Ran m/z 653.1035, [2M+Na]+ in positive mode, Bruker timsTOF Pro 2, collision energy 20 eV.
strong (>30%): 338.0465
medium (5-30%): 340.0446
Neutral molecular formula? C16H13NO4S
